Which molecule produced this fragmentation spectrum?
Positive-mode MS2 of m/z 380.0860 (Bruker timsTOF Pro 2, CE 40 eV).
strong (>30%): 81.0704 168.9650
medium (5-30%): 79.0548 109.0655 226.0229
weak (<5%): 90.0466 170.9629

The [M+H]+ assignment implies a neutral mass of 380.0860 - 1.0073 = 379.0787 Da.
The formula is C18H22BrNO3 (+1.1 ppm, RDBE 8).
Main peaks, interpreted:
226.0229 C10H13BrN+, loss of C8H10O3
168.9650 C7H6Br+, loss of C11H17NO3
109.0655 C7H9O+, loss of C11H14BrNO2
81.0704 C6H9+, loss of C12H14BrNO3
79.0548 C6H7+, loss of C12H16BrNO3
Hit: 4-{[(3-bromophenyl)methyl](cyclopropyl)carbamoyl}cyclohexane-1-carboxylic acid, C18H22BrNO3, C1(N(Cc2cccc(Br)c2)C(=O)C2CCC(C(=O)O)CC2)CC1
